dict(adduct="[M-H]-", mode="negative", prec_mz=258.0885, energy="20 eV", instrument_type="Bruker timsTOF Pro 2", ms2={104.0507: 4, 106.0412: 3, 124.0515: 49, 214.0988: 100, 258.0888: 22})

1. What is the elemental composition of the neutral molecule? C13H13N3O3
2. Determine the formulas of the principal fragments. 214.0988 C12H12N3O-, 124.0515 C5H6N3O-, 104.0507 C7H6N-
3. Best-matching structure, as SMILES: O=C(Cn1cccn1)NCc1ccc(C(=O)O)cc1
